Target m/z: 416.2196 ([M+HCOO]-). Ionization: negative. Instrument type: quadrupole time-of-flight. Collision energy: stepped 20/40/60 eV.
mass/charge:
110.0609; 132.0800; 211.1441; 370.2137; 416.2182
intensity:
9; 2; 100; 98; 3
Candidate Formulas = C21H29N3O3 (+1.4 ppm), C19H31F2N3S (+1.9 ppm), C18H36ClF2NS (-3.0 ppm), C13H33N5O5S (+3.1 ppm); 42 CHNOPSFCl formulas within 10 ppm
Formula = C21H29N3O3
Fragments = 370.2137 C21H28N3O3-, 211.1441 C11H19N2O2-, 110.0609 C6H8NO-
Smiles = CC(=O)N1CCN(C(=O)NC2Cc3ccccc3C2)CCC12CCOCC2
